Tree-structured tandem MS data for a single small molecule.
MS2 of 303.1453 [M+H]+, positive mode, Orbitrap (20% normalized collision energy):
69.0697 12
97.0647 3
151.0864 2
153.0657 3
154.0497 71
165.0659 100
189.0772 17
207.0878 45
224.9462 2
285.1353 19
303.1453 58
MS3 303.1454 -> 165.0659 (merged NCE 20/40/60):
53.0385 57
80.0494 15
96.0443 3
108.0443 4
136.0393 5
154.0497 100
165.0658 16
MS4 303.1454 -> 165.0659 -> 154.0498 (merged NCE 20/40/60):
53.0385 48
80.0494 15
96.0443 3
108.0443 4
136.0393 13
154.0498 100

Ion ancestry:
C15H19N4O3+ -(C7H10N2O)-> C8H9N2O2+
FORMULA	C15H18N4O3
SMILES	O=C(NCc1noc(C2CCCC2)n1)c1coc(C2CC2)n1
